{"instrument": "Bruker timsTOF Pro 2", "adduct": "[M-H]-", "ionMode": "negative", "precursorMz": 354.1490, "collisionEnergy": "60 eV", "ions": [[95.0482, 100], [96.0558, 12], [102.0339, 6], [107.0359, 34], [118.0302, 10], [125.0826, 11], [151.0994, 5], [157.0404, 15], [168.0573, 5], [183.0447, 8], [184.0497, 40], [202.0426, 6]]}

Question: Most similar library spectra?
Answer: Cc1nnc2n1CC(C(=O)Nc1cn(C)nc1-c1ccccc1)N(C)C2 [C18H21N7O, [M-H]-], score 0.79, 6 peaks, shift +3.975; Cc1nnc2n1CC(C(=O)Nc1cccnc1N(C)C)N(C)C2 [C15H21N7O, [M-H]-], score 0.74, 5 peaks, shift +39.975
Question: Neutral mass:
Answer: 355.1557
Question: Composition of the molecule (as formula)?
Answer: C17H18FN7O
Question: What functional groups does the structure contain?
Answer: amide; tertiary amine; benzene ring; pyrazole; aryl fluoride
Question: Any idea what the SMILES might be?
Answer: Cc1nnc2n1CC(C(=O)Nc1c[nH]nc1-c1ccccc1F)N(C)C2
